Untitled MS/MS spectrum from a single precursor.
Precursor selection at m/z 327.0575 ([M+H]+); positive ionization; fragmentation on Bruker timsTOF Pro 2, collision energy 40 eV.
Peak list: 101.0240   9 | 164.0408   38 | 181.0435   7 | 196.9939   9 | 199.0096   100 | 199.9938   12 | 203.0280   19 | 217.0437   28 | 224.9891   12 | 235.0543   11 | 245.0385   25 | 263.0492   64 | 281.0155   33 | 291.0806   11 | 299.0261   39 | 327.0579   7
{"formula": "C14H15ClN2O3S", "groups": "ester; amide; benzene ring; thiazole; aryl chloride", "smiles": "CCOC(=O)CCC(=O)Nc1cc2sc(C)nc2cc1Cl"}
